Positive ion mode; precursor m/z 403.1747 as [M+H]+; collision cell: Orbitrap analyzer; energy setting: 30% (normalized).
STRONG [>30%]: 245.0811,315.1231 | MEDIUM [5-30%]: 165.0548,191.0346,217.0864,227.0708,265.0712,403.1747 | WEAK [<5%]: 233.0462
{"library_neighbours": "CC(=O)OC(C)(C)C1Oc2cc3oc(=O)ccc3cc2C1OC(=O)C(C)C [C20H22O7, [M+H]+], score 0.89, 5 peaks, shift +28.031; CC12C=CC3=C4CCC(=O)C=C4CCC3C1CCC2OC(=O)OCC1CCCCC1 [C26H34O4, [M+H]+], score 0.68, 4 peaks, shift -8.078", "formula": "C22H26O7", "smiles": "o1c(=O)ccc2cc3c(cc12)OC(C(C)(C)OC(=O)C(C)C)C3OC(=O)C(C)C"}
